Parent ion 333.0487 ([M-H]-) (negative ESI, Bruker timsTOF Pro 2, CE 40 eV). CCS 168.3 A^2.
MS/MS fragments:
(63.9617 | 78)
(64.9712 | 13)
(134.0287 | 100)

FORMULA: C13H16ClFN2O3S
PRECURSOR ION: C13H15ClFN2O3S-
FRAGMENTS: 134.0287 C4H8NO2S-; 64.9712 HO2S-; 63.9617 O2S-
SMILES: O=C(NCCc1c(F)cccc1Cl)N1CCS(=O)(=O)CC1
NAME: N-[2-(2-chloro-6-fluorophenyl)ethyl]-1,1-dioxo-1lambda6-thiomorpholine-4-carboxamide
